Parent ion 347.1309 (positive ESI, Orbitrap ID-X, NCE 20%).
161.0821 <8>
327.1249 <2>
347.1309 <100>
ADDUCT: [M+H]+
FORMULA: C17H16F2N4O2
FRAGMENTS: 161.0821 C8H9N4+
GROUPS: benzene ring, morpholine, pyrimidine
SMILES: FC(F)Oc1cccc(C2CN(c3ncnc4[nH]ccc34)CCO2)c1
NAME: 2-[3-(difluoromethoxy)phenyl]-4-{7H-pyrrolo[2,3-d]pyrimidin-4-yl}morpholine
